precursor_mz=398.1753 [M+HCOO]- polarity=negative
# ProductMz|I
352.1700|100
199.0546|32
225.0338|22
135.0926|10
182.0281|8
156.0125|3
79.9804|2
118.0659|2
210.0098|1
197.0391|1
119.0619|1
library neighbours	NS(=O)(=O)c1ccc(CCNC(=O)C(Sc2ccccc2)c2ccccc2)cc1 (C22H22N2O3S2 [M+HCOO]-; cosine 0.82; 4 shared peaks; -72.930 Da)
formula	C17H27N3O3S
neutral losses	CH2O2 (formic acid from the adduct) to 352.1700
smiles	CC(NC(=O)NC1CCCCCCC1)c1cccc(S(N)(=O)=O)c1
instrument	Bruker timsTOF Pro 2
collision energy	20/40/60 eV combined
ccs	196.4
